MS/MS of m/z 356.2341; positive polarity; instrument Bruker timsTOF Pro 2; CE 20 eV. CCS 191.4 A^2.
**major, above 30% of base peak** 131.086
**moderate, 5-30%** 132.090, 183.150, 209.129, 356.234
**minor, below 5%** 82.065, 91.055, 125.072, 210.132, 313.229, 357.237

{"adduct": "[M+H]+", "formula": "C21H29N3O2", "precursor_ion": "C21H30N3O2+", "fragments": "209.129 C11H17N2O2+, 183.150 C10H19N2O+, 131.086 C10H11+", "smiles": "O=C(NCc1ccc(C2CC2)cc1)N1CCC(N2CCCCC2=O)CC1"}
